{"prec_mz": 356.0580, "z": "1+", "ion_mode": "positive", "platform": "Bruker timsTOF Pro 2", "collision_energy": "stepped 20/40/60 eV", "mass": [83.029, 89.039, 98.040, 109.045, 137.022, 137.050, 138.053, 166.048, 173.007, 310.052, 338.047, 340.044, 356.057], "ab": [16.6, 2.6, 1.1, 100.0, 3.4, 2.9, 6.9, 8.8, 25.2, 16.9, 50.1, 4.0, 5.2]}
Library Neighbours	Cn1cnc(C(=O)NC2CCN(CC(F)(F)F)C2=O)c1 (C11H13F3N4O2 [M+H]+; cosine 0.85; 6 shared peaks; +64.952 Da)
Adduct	[M+H]+
Formula	C13H13F4NO4S
Precursor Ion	C13H14F4NO4S+
Smiles	C(=O)(O)C1CN(S(=O)(=O)c2cc(C)cc(F)c2)CC1C(F)(F)F
